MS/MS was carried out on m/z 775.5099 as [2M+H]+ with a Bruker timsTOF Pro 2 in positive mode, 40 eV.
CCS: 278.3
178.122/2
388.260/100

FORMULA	C22H33N3O3
FRAGMENTS	388.260 C22H34N3O3+
SMILES	Cc1onc(C2CCCCC2)c1C(=O)N1CCC2CC(CC(N)=O)CCC2C1
